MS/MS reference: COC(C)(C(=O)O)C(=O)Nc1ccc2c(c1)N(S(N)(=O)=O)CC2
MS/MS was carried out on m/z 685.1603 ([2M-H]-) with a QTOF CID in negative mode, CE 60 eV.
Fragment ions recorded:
(77.9645,769);(78.9726,38);(79.9802,22);(219.1141,174);(298.0863,1000)
